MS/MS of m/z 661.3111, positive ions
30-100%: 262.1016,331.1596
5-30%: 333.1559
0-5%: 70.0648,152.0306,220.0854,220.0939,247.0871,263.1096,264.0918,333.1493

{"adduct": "[2M+H]+", "formula": "C17H22N4OS", "diagnostic_ions": "70.0648 = pyrrolinium (proline/pyrrolidine immonium)", "groups": "amide, secondary amine, benzene ring, pyrrolidine, thiazole", "smiles": "O=C(CC1CCCN1)Nc1ccc2nc(N3CCCC3)sc2c1", "instrument": "Bruker timsTOF Pro 2", "collision_energy": "stepped 20/40/60 eV", "ccs": "266.8"}
